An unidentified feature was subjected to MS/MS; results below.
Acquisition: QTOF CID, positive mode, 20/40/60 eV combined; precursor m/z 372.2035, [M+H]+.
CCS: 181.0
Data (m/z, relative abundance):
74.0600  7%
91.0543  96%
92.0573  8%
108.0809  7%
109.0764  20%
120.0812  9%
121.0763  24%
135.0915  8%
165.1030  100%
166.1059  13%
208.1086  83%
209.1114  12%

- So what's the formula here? C19H25N5O3
- Connectivity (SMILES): Cn1nccc1C1CC(NC(=O)NCC(=O)NCc2ccccc2)CCO1
